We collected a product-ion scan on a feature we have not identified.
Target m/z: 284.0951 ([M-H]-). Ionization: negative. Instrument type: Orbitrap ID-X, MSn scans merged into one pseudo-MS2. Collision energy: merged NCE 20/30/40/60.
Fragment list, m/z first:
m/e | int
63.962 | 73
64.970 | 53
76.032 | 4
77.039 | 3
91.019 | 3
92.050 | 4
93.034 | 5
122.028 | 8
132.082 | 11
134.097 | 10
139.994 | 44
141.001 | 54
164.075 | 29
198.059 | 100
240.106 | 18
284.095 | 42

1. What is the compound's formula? C13H19NO4S
2. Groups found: carboxylic acid, sulfonamide, benzene ring
3. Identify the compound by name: probenecid
4. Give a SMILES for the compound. c1cc(C(=O)O)ccc1S(=O)(=O)N(CCC)CCC
